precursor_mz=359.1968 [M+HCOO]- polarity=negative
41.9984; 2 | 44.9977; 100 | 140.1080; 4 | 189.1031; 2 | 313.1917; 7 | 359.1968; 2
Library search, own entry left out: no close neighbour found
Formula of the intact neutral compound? C19H26N2O2
Translate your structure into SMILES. c1cccc(N2CC(CNC(=O)CC3CCCCC3)CC2=O)c1
MS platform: Orbitrap ID-X, MSn scans merged into one pseudo-MS2
Energy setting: merged NCE 15/20/40/60
